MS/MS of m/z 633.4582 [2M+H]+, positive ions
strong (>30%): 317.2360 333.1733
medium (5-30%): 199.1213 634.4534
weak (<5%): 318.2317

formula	C18H28N4O
smiles	CN(Cc1nncn1C)C(=O)C12CC3CC(C)(CC(C)(C3)C1)C2
name	N,3,5-trimethyl-N-[(4-methyl-4H-1,2,4-triazol-3-yl)methyl]adamantane-1-carboxamide
instrument	Bruker timsTOF Pro 2
collision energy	20 eV
ccs	246.1
